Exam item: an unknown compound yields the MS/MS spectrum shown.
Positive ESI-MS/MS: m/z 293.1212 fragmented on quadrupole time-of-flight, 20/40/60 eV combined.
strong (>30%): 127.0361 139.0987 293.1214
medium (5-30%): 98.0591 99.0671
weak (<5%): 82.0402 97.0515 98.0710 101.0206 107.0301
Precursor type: [M+H]+
Formula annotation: C14H14F2N4O
SMILES: O=C(Cc1ccc(F)cc1F)Nc1nnc(C)n1C1CC1
